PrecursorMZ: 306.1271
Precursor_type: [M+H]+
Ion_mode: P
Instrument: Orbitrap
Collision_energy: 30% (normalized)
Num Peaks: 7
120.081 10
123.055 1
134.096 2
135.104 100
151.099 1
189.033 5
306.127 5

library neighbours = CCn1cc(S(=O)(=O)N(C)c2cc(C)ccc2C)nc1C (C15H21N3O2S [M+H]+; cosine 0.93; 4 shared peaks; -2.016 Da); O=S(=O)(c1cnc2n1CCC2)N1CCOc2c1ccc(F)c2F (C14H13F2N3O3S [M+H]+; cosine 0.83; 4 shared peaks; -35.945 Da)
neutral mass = 305.1198
formula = C15H19N3O2S
precursor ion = C15H20N3O2S+
fragments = 135.104 C9H13N+; 120.081 C8H10N+
groups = aniline nitrogen; sulfonamide; benzene ring; imidazole
smiles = S(=O)(=O)(Nc1c(C)cccc1CC)c1cnc2n1CCC2
